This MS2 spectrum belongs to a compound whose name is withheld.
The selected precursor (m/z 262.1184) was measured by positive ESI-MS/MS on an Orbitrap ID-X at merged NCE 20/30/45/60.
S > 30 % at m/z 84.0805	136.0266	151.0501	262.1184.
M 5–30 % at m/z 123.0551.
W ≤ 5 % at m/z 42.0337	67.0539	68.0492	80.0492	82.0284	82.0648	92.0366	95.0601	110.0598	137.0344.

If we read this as [M+H]+, the neutral should be 262.1184 - 1.0073 = 261.1111 Da.
With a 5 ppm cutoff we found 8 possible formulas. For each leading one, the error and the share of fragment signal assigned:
C11H17F2N3S 0.0 ppm, 35%
C13H15N3O3 -0.8 ppm, 100%
C8H16ClN7O +2.4 ppm, 40%
C7H16N7O2P +3.1 ppm, 100%
C8H15F4N3O2 +4.2 ppm, 27%
Candidate C13H15N3O3 preferred (-0.8 ppm, RDBE 8); candidates such as C7H16N7O2P achieve the same coverage only with more heteroatom kinds.
Product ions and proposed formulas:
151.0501 C7H7N2O2+, loss of C6H9NO
137.0344 C6H5N2O2+, loss of C7H11NO
136.0266 C6H4N2O2+, loss of C7H12NO
123.0551 C6H7N2O+, loss of C7H9NO2
95.0601 C5H7N2+, loss of C8H9NO3
92.0366 C5H4N2+, loss of C8H12NO3
84.0805 C5H10N+, loss of C8H6N2O3
Assign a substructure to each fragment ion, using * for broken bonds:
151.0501 *N1C(=O)N2CCCC2(C)C1=O
137.0344 *N1C(=O)N2CCCC2(*)C1=O
136.0266 *N1C(=O)N2CCCC2(*)C1=O
123.0551 *N(*)c1cccnc1OC
In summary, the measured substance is COc1ncccc1N1C(=O)N2CCCC2(C)C1=O, of composition C13H15N3O3.
